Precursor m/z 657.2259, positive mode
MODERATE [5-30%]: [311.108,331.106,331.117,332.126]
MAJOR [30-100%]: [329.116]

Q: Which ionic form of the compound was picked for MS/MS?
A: [2M+H]+
Q: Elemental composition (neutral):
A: C17H17ClN4O
Q: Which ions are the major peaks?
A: 329.116 C17H18ClN4O+
Q: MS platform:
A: Bruker timsTOF Pro 2
Q: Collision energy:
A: 40 eV
Q: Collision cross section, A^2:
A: 235.3
